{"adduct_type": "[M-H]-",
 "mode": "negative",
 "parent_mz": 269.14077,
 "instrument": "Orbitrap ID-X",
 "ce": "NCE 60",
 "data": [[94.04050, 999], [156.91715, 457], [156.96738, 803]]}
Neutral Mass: 270.1481
Formula: C15H18N4O
